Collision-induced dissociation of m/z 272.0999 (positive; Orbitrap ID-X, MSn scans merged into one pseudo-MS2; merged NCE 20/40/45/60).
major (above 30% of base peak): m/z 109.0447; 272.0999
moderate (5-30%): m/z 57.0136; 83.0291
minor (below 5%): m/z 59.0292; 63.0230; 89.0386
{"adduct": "[M+H]+", "formula": "C15H11F2N3", "smiles": "c1nc(NCc2ccc(F)cc2)c2cc(F)ccc2n1", "name": "Spautin-1"}
